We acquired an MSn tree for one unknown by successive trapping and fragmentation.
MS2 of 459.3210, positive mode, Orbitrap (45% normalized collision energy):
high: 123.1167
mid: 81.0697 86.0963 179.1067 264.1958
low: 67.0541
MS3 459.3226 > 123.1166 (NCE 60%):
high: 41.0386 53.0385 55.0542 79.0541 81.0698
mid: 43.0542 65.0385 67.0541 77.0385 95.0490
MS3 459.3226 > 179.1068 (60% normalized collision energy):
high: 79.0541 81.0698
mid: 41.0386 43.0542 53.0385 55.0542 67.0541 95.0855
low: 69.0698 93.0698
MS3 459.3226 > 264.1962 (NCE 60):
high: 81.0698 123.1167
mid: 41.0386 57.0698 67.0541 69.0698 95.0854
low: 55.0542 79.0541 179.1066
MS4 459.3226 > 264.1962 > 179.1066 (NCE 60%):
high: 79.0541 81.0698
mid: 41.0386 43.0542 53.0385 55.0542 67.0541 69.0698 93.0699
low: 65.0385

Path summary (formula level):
C27H43N2O4+ -(C18H28N2O4)-> C9H15+
C27H43N2O4+ -(C16H28N2O2)-> C11H15O2+
C27H43N2O4+ -(C11H17NO2)-> C16H26NO2+ -(C5H11N)-> C11H15O2+
- Adduct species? [M+H]+
- What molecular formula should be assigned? C27H42N2O4
- Give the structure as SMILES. CC12CCC(C(=O)NCCCCCNC(=O)C34CCC(C)(C(=O)C3)C4(C)C)(CC1=O)C2(C)C
